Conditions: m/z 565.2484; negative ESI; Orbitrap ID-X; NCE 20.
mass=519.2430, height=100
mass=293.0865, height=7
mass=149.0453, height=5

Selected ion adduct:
[M+HCOO]-
Formulas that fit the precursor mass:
C21H44Cl2FN4O3P (-1.9 ppm), C19H37ClF4N8S (+3.0 ppm), C24H40O12 (-3.4 ppm), C25H38ClN6O2P (+3.8 ppm), C25H32N10OS (+4.0 ppm); 137 CHNOPSFCl formulas within 5 ppm
Q: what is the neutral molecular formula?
C24H40O12
Class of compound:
Lipids and lipid-like molecules > Fatty Acyls > Fatty acyl glycosides
Natural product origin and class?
Terpenoids > Apocarotenoids
Any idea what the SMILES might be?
CC(C=CC1(O)C(C)CC(=O)CC1(C)C)OC1OC(COC2OCC(O)C(O)C2O)C(O)C(O)C1O
Occurrence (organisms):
Alangium platanifolium
